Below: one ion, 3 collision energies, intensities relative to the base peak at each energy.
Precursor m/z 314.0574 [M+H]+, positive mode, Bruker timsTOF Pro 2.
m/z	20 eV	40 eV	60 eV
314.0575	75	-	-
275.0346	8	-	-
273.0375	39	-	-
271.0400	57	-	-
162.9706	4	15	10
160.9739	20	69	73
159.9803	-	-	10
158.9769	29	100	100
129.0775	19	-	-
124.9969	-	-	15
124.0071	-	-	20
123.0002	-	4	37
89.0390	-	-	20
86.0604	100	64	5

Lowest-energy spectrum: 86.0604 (C4H8NO+) on top. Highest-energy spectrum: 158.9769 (C7H5Cl2+) on top.
Question: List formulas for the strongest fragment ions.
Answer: 158.9769 C7H5Cl2+; 124.0071 C7H5Cl+; 123.0002 C7H4Cl+; 89.0390 C7H5+; 86.0604 C4H8NO+
Question: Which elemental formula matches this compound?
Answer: C12H13Cl2N5O
Question: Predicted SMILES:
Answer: CCNC(=O)Cn1nnc(Cc2ccc(Cl)c(Cl)c2)n1
